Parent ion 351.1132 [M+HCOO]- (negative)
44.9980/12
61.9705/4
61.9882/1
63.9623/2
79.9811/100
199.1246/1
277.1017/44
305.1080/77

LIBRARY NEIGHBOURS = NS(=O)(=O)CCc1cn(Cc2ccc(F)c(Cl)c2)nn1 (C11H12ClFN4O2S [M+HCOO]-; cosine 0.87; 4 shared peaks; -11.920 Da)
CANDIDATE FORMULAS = C14H18N4O2S (-0.2 ppm), C15H24Cl2O2 (-1.1 ppm), C9H19ClN8S (+2.6 ppm), C8H21Cl2FN6O (+3.9 ppm), C16H19ClN2O2 (+4.9 ppm); 22 CHNOPSFCl formulas within 5 ppm
FORMULA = C14H18N4O2S
FRAGMENTS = 305.1080 C14H17N4O2S-, 79.9811 H2NO2S-, 61.9705 NOS-
NEUTRAL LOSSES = CH2O2 (formic acid from the adduct) to 305.1080
SMILES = NS(=O)(=O)CCc1cn(-c2cccc3c2CCCC3)nn1
INSTRUMENT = Orbitrap ID-X
COLLISION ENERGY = NCE 20%
